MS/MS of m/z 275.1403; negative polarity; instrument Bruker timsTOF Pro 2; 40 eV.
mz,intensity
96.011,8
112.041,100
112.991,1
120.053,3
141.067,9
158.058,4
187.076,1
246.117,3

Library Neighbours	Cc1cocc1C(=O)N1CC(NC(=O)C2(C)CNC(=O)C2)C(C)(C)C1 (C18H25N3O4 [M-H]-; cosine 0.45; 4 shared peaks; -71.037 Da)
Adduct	[M-H]-
Formula	C15H20N2O3
Fragments	141.067 C6H9N2O2-; 112.041 C5H6NO2-
Groups	amide, lactam, methoxy, benzene ring
Smiles	COCc1ccccc1CNC(=O)C1(C)CNC(=O)C1
Name	N-{[2-(methoxymethyl)phenyl]methyl}-3-methyl-5-oxopyrrolidine-3-carboxamide
